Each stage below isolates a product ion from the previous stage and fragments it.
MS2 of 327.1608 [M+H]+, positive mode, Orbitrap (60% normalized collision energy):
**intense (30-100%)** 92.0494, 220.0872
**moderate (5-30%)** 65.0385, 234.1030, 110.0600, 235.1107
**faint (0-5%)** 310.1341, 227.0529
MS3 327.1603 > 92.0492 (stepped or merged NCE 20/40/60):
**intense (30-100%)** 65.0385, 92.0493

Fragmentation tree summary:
C21H19N4+ -(C15H13N3)-> C6H6N+
Based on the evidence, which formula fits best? C21H18N4. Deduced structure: Cc1ccc2nc(NCc3cccnc3)nc(-c3ccccc3)c2c1.
